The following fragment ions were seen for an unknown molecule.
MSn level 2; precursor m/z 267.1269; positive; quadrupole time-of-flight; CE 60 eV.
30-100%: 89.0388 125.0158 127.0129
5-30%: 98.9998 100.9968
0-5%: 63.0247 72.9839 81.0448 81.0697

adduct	[M+H]+
formula	C14H19ClN2O
smiles	c1cc(Cl)ccc1CNC1(C(N)=O)CCCCC1
